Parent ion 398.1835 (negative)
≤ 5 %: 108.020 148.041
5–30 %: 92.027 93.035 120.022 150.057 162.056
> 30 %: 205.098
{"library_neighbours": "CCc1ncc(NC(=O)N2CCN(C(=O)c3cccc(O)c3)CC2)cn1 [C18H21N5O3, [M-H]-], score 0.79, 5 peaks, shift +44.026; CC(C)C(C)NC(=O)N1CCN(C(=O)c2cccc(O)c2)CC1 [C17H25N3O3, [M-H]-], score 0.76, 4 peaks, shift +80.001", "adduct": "[M-H]-", "neutral_mass": "399.1907", "candidate_formulas": "C11H27FN9O4P (0.0 ppm), C20H25N5O4 (+0.3 ppm), C12H29N7O6S (+1.9 ppm), C19H28F2N3O2P (+5.2 ppm); 79 CHNOPSFCl formulas within 10 ppm", "formula": "C20H25N5O4", "groups": "amide, phenol, urea, benzene ring, piperazine, pyrazole", "smiles": "O=C(Nc1cnn(CC2CCCO2)c1)N1CCN(C(=O)c2ccc(O)cc2)CC1", "instrument": "Bruker timsTOF Pro 2", "collision_energy": "60 eV", "ccs": "200.1"}
